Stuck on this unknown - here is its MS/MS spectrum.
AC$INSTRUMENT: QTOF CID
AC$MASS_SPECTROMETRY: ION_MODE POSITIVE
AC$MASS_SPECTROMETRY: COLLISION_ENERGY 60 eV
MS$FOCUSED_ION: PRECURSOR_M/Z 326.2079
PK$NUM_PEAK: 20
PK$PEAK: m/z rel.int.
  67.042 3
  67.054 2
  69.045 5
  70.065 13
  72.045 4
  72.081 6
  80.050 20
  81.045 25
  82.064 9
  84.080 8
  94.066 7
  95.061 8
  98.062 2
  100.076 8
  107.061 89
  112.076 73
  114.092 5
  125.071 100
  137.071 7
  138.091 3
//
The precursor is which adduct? [M+H]+
Best-fit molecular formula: C16H27N3O4
Top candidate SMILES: OC(COCC1CCCO1)CN1CCOC(Cn2cccn2)C1
